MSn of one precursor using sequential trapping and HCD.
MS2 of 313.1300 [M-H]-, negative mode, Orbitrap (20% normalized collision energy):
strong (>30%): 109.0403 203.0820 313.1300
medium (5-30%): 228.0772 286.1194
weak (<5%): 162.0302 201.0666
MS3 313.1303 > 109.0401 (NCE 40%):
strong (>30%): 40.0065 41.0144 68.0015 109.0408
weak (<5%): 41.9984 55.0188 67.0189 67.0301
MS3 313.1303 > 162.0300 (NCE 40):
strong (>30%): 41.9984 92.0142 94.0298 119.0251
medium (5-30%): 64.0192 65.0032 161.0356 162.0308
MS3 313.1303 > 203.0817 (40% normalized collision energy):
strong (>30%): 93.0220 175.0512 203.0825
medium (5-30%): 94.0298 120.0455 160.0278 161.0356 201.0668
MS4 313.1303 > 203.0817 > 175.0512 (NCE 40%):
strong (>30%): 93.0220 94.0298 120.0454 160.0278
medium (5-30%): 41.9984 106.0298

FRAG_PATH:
C16H17N4O3- -(C11H12N2O2)-> C5H5N2O-
C16H17N4O3- -(C9H13NO)-> C7H4N3O2-
C16H17N4O3- -(C5H6N2O)-> C11H11N2O2- -(C2H4)-> C9H7N2O2-
Formula	C16H18N4O3
Smiles	O=C(c1cncc(O)c1)N1CCCCC1c1noc(C2CC2)n1
